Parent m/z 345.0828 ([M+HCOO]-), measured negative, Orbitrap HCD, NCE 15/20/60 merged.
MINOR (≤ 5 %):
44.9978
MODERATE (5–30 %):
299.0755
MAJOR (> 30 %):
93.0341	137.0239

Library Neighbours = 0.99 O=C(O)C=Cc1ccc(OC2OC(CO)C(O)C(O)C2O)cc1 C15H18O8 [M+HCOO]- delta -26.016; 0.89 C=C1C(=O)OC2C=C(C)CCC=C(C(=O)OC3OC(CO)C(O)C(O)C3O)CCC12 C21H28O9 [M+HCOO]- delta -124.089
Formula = C13H16O8
Class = Organic oxygen compounds > Organooxygen compounds > Carbohydrates and carbohydrate conjugates
Np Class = Shikimates and Phenylpropanoids > Phenolic acids (C6-C1)
Smiles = O=C(O)c1ccc(OC2OC(CO)C(O)C(O)C2O)cc1
Name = 4-(beta-D-glucosyloxy)benzoic acid
